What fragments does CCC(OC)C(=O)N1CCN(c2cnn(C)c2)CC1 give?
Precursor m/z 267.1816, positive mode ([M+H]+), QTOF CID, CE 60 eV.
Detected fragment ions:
108.056 100, 95.061 52, 124.088 48, 122.073 23, 81.046 22
110.073 21, 83.061 17, 73.065 16, 96.057 15, 82.066 13
96.069 13, 123.079 12
Collision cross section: 165.1
